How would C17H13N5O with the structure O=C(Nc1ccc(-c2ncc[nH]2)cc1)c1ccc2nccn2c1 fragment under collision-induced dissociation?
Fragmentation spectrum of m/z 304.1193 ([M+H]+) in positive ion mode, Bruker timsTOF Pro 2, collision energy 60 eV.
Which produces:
strong (>30%): 117.046 [C7H5N2+] 132.069
medium (5-30%): 78.034 90.035 [C6H4N+] 91.029 91.055 116.050 119.061 [C7H7N2+] 120.045 [C7H6NO+] 131.061 145.040 [C8H5N2O+] 158.073 [C9H8N3+] 159.080 160.087 [C9H10N3+] 161.070 186.067 [C10H8N3O+]
